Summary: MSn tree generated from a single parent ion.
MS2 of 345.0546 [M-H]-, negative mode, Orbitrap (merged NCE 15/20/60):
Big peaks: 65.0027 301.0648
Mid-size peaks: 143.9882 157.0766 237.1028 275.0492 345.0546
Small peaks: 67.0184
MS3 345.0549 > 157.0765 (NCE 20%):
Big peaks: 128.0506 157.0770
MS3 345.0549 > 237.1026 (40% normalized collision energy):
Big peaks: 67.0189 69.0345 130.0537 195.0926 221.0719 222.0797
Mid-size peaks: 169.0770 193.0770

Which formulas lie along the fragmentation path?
C16H13N2O5S- -(C6H4O5S)-> C10H9N2-
FORMULA	C16H14N2O5S
SMILES	Cc1oc(C(=O)O)cc1S(=O)(=O)N(C)c1cccc2cccnc12
